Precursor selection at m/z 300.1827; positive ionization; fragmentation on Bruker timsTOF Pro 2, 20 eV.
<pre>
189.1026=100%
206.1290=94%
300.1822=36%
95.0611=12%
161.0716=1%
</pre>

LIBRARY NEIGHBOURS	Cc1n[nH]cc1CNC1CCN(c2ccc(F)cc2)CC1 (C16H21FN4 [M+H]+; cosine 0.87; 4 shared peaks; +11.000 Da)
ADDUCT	[M+H]+
FORMULA	C16H21N5O
SMILES	CC(NC(=O)c1cccnc1N1CCCCC1)c1cn[nH]c1
